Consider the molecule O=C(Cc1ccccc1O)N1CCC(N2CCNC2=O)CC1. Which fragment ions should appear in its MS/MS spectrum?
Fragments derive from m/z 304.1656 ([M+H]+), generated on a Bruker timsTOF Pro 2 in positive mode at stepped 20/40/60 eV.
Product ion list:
77.0388,0.168[C6H5+]  79.0544,0.102[C6H7+]  84.0810,0.410[C5H10N+]  87.0555,0.038[C3H7N2O+]  107.0498,0.572[C7H7O+]  125.0716,0.052[C6H9N2O+]  153.1030,0.062[C8H13N2O+]  170.1295,1.000[C8H16N3O+]  286.1553,0.240[C16H20N3O2+]  304.1656,0.264[C16H22N3O3+]
Ion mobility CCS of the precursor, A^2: 166.9
